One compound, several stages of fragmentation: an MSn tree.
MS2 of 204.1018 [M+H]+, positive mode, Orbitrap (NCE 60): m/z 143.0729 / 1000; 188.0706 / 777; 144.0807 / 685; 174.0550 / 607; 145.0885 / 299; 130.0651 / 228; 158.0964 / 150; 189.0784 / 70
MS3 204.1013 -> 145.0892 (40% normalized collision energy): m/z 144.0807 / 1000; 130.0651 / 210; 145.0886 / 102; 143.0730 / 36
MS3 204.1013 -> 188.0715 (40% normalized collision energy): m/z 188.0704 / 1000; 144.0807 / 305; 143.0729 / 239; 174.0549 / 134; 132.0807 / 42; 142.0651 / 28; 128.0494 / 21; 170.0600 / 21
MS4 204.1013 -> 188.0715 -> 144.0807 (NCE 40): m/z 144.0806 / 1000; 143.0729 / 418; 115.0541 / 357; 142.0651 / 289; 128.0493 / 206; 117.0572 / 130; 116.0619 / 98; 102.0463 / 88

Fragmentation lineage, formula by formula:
C12H14NO2+ -(C2H3O2)-> C10H11N+
C12H14NO2+ -(CH4)-> C11H10NO2+ -(CO2)-> C10H10N+
formula: C12H13NO2
smiles: c1(C(=O)O)cccc2c1C(C)(C)C(C)=N2
name: 2,3,3-trimethyl-3H-indole-4-carboxylic acid
